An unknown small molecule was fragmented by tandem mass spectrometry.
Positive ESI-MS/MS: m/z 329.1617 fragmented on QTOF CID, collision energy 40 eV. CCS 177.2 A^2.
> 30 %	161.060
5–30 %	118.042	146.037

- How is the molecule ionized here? [M+H]+
- Monoisotopic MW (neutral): 328.1535
- Formula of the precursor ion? C17H21N4O3+
- Annotate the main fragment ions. 161.060 C10H9O2+, 118.042 C6H4N3+
- Fragment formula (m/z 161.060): C10H9O2+
- Identify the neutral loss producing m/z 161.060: C7H12N4O
- Molecular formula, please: C17H20N4O3
- RDB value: 10
- Notes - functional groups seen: methoxy; tertiary amine; benzene ring; morpholine; furan
- Canonical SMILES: COc1ccc2oc(CN3CCOC(c4nncn4C)C3)cc2c1
